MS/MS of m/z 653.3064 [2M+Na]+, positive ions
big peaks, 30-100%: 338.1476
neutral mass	315.1583
formula	C17H21N3O3
precursor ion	C34H42N6NaO6+
instrument	Bruker timsTOF Pro 2
collision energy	20/40/60 eV combined
ccs	263.9
